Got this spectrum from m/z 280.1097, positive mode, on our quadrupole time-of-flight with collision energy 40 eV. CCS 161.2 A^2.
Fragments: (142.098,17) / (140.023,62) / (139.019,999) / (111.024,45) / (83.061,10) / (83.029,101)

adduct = [M+H]+
candidate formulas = C13H14FN3O3 (+1.8 ppm), C10H18ClF4NO (+4.0 ppm), C7H16F3N3O5 (-6.4 ppm), C13H14F5N (-7.9 ppm); 25 CHNOPSFCl formulas within 10 ppm
formula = C13H14FN3O3
precursor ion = C13H15FN3O3+
fragments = 139.019 C7H4FO2+; 111.024 C6H4FO+; 83.029 C5H4F+
groups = amide, phenol, benzene ring, aryl fluoride
smiles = CCC(NC(=O)c1c(O)cccc1F)c1noc(C)n1
